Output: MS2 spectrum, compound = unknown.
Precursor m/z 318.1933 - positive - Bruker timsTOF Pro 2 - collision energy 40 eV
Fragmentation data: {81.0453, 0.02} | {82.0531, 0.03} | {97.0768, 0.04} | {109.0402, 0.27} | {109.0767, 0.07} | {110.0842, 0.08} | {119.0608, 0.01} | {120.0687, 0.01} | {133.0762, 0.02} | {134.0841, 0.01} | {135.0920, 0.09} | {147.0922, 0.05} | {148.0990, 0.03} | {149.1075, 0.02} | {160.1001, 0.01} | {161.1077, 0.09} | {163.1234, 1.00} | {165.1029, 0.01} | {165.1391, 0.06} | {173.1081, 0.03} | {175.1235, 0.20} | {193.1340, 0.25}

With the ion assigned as [M+H]+, the free molecule has mass 318.1933 - 1.0073 = 317.1860.
15 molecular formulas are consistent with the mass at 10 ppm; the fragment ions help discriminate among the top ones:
C13H24FN5O3 -0.9 ppm, 81%
C14H28N3O3P -2.5 ppm, 81%
C16H23N5O2 +2.7 ppm, 97%
C13H27N5O2S -8.0 ppm, 80%
Assigned: C16H23N5O2; ppm error +2.7; rings + double bonds 8.
Fragment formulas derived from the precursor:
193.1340 C11H17N2O+, loss of C5H7N3O
175.1235 C11H15N2+, loss of C5H9N3O2
163.1234 C10H15N2+, loss of C6H9N3O2
161.1077 C10H13N2+, loss of C6H11N3O2
135.0920 C8H11N2+, loss of C8H13N3O2
110.0842 C6H10N2+, loss of C10H14N3O2
109.0402 C5H5N2O+, loss of C11H19N3O
Which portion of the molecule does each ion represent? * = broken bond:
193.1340 *C(c1nccn1CC)C1CCOCC1
110.0842 *C(*)c1nccn1CC
109.0402 *C(=O)c1cnn(C)c1
Spectrum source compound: CCn1ccnc1C(NC(=O)c1cnn(C)c1)C1CCOCC1, C16H23N5O2.
